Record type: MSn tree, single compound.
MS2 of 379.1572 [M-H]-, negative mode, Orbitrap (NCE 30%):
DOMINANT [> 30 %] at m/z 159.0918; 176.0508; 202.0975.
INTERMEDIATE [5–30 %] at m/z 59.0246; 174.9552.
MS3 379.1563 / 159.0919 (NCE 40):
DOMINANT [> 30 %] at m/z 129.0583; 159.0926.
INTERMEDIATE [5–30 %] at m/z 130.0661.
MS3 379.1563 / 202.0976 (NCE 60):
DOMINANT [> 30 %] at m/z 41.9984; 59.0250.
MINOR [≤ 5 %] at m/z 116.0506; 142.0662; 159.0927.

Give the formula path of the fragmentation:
C21H20FN4O2-, minus C11H9FN2O2 gives C10H11N2-
C21H20FN4O2-, minus C10H8FNO gives C11H12N3O-
Formula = C21H21FN4O2
Smiles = O=C(NCCc1c[nH]c2ccccc12)NC1CC(=O)N(c2ccc(F)cc2)C1
